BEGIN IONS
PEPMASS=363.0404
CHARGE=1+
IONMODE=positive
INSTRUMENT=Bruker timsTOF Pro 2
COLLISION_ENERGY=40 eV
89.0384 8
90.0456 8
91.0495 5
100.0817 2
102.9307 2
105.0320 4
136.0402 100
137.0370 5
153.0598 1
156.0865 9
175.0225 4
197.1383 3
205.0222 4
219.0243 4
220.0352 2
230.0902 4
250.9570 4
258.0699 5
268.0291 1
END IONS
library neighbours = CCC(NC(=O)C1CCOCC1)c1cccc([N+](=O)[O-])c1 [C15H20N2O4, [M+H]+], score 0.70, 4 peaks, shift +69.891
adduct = [M+Na]+
formula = C17H12N2O4S
precursor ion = C17H12N2NaO4S+
name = 3-[(3-nitrophenyl)methyl]-2lambda6-thia-3-azatricyclo[6.3.1.0,4,12]dodeca-1(12),4,6,8,10-pentaene-2,2-dione
smiles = O=[N+]([O-])c1cccc(CN2c3cccc4cccc(c34)S2(=O)=O)c1
